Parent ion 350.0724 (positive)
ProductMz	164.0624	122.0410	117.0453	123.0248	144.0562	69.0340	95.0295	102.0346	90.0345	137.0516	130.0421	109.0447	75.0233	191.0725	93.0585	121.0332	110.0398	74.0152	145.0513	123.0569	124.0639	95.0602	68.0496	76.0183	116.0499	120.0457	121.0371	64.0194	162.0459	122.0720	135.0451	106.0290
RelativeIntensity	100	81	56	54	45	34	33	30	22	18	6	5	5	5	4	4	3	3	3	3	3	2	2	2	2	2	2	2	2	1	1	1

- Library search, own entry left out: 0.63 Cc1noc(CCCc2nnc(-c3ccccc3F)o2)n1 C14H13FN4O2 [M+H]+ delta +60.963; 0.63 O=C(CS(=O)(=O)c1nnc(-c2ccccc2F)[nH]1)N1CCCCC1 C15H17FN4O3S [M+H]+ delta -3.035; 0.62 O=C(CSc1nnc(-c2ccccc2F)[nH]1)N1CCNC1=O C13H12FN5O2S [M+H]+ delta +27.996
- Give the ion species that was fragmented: [M+H]+
- Provide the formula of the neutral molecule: C14H12FN5O3S
- What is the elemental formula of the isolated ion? C14H13FN5O3S+
- Assign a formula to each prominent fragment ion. 164.0624 C8H7FN3+; 144.0562 C8H6N3+; 109.0447 C7H6F+; 95.0295 C6H4F+; 75.0233 C6H3+
- Interpret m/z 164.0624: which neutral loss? C6H6N2O3S
- Notable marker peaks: 109.0447 = fluorobenzyl
- Which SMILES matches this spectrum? O=S(=O)(Cc1noc(C2CC2)n1)c1nnc(-c2ccccc2F)[nH]1
- Instrument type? Bruker timsTOF Pro 2
- CE: 60 eV
- CCS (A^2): 176.8
